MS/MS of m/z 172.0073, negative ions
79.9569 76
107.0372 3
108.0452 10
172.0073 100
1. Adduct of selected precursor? [M-H]-
2. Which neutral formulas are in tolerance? C6H7NO3S (-0.5 ppm), C4H9F2NS2 (+0.7 ppm), C4HF2N5O (-2.0 ppm)
3. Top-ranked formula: C6H7NO3S
4. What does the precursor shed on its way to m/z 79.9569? C6H6N
5. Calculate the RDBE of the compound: 4
6. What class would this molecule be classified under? Benzenoids > Benzene and substituted derivatives > Benzenesulfonic acids and derivatives
7. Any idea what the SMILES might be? c1cccc(S(=O)(=O)O)c1N
8. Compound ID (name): 2-Aminobenzenesulfonic acid
9. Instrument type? Orbitrap ID-X
10. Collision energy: stepped or merged NCE 20/45/60
